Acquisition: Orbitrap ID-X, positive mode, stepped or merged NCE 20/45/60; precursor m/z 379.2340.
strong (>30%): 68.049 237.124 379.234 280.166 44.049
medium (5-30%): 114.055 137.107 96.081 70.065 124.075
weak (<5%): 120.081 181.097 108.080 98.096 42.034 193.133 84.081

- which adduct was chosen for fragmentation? [M+H]+
- Monoisotopic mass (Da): 378.2267
- Formula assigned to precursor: C19H31N4O4+
- Base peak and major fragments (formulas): 280.166 C14H22N3O3+, 237.124 C12H17N2O3+, 114.055 C5H8NO2+, 68.049 C4H6N+, 44.049 C2H6N+
- State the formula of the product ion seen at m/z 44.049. C2H6N+
- Lost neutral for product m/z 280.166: C5H9NO
- Which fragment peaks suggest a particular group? 70.065 = pyrrolinium (proline/pyrrolidine immonium)
- Formula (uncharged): C19H30N4O4
- What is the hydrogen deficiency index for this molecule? 7
- Functional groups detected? amide; tertiary amine; carbamate; piperidine; pyrrolidine
- Any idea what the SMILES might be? CCC(=O)N1CC2OC(=O)N(C3CCN(CC(=O)N(C)C4CC4)CC3)C2C1
